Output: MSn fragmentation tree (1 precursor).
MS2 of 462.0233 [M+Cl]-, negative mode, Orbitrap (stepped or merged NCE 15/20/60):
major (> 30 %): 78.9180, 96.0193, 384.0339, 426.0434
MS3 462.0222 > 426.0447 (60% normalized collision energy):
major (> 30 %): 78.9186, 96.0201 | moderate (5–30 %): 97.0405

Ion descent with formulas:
C20H18BrClN3O3- -(ClH)-> C20H17BrN3O3-
{"formula": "C20H18BrN3O3", "smiles": "Cc1cc(NC(=O)C(Cc2ccccc2)NC(=O)c2cccc(Br)c2)no1"}
